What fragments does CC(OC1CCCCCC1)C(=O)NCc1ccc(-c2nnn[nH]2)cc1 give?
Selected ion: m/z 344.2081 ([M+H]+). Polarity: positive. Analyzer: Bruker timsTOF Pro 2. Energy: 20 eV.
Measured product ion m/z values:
131.0611 31
159.0661 4 C8H7N4+
205.0976 3
220.1088 23
248.1142 100 C11H14N5O2+
249.1118 7
344.2079 9 C18H26N5O2+
Ion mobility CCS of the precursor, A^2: 190.2
